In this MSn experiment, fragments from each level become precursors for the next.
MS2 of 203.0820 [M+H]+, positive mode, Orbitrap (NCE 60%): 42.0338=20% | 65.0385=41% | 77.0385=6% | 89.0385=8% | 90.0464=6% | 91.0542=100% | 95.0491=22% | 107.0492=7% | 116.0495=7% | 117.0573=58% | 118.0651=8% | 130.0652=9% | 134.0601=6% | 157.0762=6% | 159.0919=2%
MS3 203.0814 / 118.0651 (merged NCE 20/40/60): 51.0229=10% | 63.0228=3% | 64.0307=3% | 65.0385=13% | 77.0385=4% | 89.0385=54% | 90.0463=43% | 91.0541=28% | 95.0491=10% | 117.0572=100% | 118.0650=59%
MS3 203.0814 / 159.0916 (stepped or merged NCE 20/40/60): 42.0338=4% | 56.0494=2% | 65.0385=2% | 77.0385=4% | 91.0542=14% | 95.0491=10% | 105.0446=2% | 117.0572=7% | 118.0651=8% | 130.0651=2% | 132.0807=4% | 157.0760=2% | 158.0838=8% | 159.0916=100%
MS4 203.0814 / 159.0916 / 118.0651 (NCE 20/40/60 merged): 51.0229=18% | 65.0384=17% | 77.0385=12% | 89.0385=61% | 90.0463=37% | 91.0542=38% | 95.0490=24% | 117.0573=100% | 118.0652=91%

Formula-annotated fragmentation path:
C11H11N2O2+, minus CO2 gives C10H11N2+, minus C2H3N gives C8H8N+
1. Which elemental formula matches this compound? C11H10N2O2
2. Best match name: 4-(3-methyl-1H-pyrazol-1-yl)benzoic acid
3. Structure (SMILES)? c1(C(=O)O)ccc(-n2ccc(C)n2)cc1
